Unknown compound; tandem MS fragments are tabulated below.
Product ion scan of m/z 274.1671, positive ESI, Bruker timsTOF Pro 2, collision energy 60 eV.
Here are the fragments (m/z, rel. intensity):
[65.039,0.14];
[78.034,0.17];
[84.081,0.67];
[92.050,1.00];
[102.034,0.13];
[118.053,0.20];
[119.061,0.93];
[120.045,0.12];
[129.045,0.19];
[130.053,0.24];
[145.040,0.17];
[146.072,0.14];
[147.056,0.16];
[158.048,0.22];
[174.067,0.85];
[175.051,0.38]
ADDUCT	[M+H]+
FORMULA	C14H19N5O
SMILES	NCc1ccc2nc(C(=O)NC3CCCNC3)cn2c1
